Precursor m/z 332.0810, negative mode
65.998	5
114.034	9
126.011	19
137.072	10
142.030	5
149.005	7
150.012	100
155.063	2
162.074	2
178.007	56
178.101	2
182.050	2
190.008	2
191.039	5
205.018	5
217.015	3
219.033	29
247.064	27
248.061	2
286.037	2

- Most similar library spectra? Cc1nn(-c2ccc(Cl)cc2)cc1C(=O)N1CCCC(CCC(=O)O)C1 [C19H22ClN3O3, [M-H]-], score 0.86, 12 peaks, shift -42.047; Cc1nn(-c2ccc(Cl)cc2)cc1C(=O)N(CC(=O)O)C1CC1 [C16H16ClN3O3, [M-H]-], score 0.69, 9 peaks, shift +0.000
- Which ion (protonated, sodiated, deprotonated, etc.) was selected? [M-H]-
- Neutral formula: C16H16ClN3O3
- Proposed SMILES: Cc1nn(-c2ccc(Cl)cc2)cc1C(=O)N1CCCC1C(=O)O
- MS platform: Bruker timsTOF Pro 2
- CE: 60 eV
- Collision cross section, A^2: 180.4
